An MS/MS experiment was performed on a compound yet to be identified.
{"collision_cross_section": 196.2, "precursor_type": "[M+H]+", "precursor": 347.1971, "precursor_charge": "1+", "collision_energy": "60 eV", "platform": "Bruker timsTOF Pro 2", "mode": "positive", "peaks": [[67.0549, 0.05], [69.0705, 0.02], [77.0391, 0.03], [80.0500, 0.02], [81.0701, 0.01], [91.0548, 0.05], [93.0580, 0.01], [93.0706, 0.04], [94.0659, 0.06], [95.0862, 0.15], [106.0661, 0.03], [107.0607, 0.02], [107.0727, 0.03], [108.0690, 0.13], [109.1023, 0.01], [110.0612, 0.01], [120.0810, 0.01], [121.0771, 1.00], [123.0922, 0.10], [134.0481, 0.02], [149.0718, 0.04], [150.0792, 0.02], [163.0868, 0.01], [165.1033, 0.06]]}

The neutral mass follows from [M+H]+ as 347.1971 - 1.0073 = 346.1898 Da.
Accurate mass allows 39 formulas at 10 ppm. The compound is C19H26N2O4 (+1.6 ppm, 8 rings plus double bonds).
Product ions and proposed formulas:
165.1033 C9H13N2O+, loss of C10H14O3
149.0718 C8H9N2O+, loss of C11H18O3
123.0922 C7H11N2+, loss of C12H16O4
121.0771 C7H9N2+, loss of C12H18O4
95.0862 C7H11+, loss of C12H16N2O4
94.0659 C6H8N+, loss of C13H19NO4
93.0706 C7H9+, loss of C12H18N2O4
91.0548 C7H7+, loss of C12H20N2O4
67.0549 C5H7+, loss of C14H20N2O4
Annotation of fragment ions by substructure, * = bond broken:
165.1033 *Nc1ccc(N(C)C(C)=O)cc1
123.0922 *Nc1ccc(N(*)C)cc1
121.0771 *Nc1ccc(N(*)C)cc1
95.0862 *C1(*)CCCCCC1
We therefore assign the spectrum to CC(=O)N(C)c1ccc(NC(=O)CC2(C(=O)O)CCCCCC2)cc1, a compound of formula C19H26N2O4.
